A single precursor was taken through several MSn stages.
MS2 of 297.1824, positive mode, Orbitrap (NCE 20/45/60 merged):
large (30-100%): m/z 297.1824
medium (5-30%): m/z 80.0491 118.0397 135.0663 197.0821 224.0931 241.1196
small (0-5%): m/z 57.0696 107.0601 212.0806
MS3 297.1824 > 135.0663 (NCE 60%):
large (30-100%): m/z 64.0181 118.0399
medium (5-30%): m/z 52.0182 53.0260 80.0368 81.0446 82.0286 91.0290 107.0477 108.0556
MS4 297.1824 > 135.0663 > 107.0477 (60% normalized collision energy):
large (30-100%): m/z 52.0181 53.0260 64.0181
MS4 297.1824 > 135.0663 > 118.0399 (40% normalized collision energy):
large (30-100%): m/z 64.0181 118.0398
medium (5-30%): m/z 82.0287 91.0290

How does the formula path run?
C16H21N6+ -(C10H14N2)-> C6H7N4+ -(CH2N)-> C5H5N3+
C16H21N6+ -(C10H14N2)-> C6H7N4+ -(H3N)-> C6H4N3+
Question: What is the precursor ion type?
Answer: [M+H]+
Question: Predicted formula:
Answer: C16H20N6
Question: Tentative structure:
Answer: C1(c2c(Nc3ncnc4[nH]ccc34)cnn2CC(C)C)CC1
